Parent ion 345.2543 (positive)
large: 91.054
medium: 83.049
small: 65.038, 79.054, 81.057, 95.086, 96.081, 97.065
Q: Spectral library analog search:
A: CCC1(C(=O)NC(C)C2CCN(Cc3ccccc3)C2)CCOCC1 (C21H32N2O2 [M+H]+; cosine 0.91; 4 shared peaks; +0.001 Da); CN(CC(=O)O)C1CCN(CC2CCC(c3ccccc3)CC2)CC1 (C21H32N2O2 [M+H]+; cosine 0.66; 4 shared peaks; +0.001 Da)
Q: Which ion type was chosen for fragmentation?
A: [M+H]+
Q: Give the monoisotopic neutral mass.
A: 344.2464
Q: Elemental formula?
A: C21H32N2O2
Q: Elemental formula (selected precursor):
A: C21H33N2O2+
Q: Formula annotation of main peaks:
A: 96.081 C6H10N+; 91.054 C7H7+; 83.049 C5H7O+; 65.038 C5H5+
Q: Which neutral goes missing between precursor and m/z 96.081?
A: C15H23NO2
Q: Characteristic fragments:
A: 91.054 = benzyl/tropylium
Q: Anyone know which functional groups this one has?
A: amide; tertiary amine; benzene ring; pyrrolidine
Q: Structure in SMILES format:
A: CC(C(=O)NCC1CC(C)N(Cc2ccccc2)C1)C1CCOCC1
Q: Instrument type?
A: Bruker timsTOF Pro 2
Q: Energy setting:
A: 60 eV
Q: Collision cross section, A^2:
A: 185.0
